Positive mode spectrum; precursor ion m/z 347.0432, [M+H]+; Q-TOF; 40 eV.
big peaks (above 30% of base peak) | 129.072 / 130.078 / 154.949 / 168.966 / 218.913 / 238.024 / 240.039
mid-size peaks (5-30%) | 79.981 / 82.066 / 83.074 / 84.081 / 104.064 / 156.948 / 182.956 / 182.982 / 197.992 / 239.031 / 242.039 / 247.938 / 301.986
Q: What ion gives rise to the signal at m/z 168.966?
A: C7H6Br+
Q: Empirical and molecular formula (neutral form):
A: C13H19BrN2O2S
Q: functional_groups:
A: sulfonamide; benzene ring; piperidine; aryl bromide
Q: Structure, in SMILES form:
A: O=S(=O)(NCC)N1CCC(c2ccc(Br)cc2)CC1
